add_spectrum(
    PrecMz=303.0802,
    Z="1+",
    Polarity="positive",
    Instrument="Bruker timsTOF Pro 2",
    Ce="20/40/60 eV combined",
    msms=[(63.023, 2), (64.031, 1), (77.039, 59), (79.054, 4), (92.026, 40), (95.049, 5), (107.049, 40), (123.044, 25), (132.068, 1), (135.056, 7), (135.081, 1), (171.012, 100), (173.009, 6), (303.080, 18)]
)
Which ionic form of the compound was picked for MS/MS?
[M+H]+
Top-ranked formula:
C15H14N2O3S
What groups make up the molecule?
methoxy, benzene ring, imidazole
Identify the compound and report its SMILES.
COc1ccc(S(=O)(=O)n2c(C)nc3ccccc32)cc1
